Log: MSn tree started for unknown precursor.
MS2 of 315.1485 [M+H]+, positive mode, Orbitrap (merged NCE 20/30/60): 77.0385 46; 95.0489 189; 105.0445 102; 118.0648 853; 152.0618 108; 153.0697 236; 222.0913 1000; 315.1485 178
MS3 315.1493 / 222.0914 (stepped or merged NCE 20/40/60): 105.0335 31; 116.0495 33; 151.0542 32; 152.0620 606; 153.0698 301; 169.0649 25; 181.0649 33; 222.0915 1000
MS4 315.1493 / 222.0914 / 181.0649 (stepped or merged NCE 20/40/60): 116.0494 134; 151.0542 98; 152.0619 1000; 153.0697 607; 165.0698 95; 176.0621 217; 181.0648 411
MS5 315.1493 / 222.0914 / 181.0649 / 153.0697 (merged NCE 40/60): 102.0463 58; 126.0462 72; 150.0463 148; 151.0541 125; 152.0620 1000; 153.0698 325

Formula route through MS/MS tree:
C21H19N2O+, minus C6H7N gives C15H12NO+, minus C2H3N gives C13H9O+, minus CO gives C12H9+
So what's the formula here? C21H18N2O. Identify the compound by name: 2-methyl-3,4-diphenyl-3,4-dihydro-4-quinazolinol. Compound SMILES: CC1=Nc2ccccc2C(O)(c2ccccc2)N1c1ccccc1.
